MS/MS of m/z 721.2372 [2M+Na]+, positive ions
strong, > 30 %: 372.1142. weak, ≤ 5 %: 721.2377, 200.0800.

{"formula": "C17H17F2N3O3", "instrument": "Bruker timsTOF Pro 2", "collision_energy": "20/40/60 eV combined", "ccs": "246.0"}
